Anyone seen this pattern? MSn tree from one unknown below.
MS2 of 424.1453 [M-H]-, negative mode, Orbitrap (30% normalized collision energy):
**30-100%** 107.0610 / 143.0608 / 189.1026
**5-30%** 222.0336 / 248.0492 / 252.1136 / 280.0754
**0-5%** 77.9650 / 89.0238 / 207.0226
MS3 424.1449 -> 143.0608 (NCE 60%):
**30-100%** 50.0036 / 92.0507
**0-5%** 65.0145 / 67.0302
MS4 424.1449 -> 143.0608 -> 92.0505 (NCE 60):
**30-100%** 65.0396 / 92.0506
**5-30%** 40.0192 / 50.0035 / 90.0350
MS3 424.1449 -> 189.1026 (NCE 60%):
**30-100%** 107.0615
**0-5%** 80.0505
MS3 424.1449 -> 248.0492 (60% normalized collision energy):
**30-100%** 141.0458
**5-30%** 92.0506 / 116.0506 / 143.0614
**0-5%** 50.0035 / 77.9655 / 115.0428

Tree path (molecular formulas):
C21H22N5O3S- -(C10H9N3O2S)-> C11H13N2O-
C21H22N5O3S- -(C10H12N2O)-> C11H10N3O2S-
Q: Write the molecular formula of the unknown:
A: C21H23N5O3S
Q: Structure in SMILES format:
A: O=C(Nc1ccc(C)cn1)C1CCCN(S(=O)(=O)c2cnn(-c3ccccc3)c2)C1
